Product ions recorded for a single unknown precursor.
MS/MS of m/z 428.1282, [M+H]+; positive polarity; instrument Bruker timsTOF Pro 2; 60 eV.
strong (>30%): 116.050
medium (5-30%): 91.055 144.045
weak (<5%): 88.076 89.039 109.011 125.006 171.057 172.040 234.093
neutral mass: 427.1202
precursor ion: C21H22N3O5S+
fragments: 144.045 C9H6NO+; 116.050 C8H6N+; 91.055 C7H7+
diagnostic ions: 91.055 = benzyl/tropylium
formula: C21H21N3O5S
rdbe: 13
groups: amide; phenol; sulfonamide; benzene ring; pyridine; morpholine
smiles: O=C(NCc1ccccc1S(=O)(=O)N1CCOCC1)c1cc(O)nc2ccccc12
